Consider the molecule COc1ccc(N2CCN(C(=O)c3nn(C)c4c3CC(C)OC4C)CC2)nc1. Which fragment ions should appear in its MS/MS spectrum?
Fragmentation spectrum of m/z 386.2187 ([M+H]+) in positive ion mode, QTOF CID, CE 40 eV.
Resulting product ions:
mz | Rel. Int. | ion
:-: | :-: | :-:
149.0714 | 28 | C8H9N2O+
192.1141 | 5 | C10H14N3O+
193.0979 | 100 | C10H13N2O2+
236.1402 | 7 | C12H18N3O2+
Ion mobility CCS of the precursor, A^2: 191.8
